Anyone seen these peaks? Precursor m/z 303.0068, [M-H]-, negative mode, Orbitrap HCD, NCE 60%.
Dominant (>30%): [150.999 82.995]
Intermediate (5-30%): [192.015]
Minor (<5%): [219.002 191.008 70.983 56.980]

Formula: C14H9FN2OS2
Groups: amide; benzene ring; thiophene; thiazole; aryl fluoride
Smiles: O=C(Nc1nc(-c2ccc(F)cc2)cs1)c1cccs1
